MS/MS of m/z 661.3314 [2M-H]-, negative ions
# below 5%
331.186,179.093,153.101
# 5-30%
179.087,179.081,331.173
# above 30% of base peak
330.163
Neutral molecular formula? C18H22FN3O2
Which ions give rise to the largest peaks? 330.163 C18H21FN3O2-, 179.081 C9H11N2O2-
Compound: 5-[2-(7-fluoro-1,2,3,4-tetrahydroisoquinolin-2-yl)-2-oxoethyl]-2-(2-methylpropyl)-2,3-dihydro-1H-pyrazol-3-one
Propose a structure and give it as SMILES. CC(C)Cn1[nH]c(CC(=O)N2CCc3ccc(F)cc3C2)cc1=O
MS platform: Bruker timsTOF Pro 2
Collision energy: 40 eV
Collision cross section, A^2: 251.0
